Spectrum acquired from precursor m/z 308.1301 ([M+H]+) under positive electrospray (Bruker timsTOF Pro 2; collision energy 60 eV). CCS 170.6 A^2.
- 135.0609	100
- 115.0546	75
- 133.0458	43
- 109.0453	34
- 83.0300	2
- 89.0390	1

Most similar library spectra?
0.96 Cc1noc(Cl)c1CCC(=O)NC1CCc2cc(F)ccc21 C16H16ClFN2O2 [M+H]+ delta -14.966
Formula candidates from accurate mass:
C8H20ClF2N5O3 (+1.8 ppm), C16H18FNO4 (+2.7 ppm), C7H17F4N7S (+8.5 ppm); 34 CHNOPSFCl formulas within 10 ppm
Which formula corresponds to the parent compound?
C16H18FNO4
Exercise: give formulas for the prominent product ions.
135.0609 C9H8F+; 133.0458 C9H6F+; 115.0546 C9H7+; 109.0453 C7H6F+
Which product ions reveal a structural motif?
109.0453 = fluorobenzyl
Elucidated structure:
CC1CN(C(=O)C2CCc3cc(F)ccc32)CC(C(=O)O)O1
